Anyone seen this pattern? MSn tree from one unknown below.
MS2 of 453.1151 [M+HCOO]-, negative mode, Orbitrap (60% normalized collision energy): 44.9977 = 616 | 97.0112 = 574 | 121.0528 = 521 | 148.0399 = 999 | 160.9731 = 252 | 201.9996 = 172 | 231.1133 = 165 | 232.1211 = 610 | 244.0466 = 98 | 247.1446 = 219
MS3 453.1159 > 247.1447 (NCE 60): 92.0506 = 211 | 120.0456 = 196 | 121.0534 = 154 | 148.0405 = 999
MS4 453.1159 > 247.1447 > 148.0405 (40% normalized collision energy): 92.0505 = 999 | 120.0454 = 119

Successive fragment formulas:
C20H25N2O6S2- -(C6H6O4S2)-> C14H19N2O2- -(C6H13N)-> C8H6NO2-
- Predicted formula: C19H24N2O4S2
- Proposed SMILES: COc1ccc(NC(=O)C2CCCN(S(=O)(=O)c3ccc(C)s3)C2)cc1C
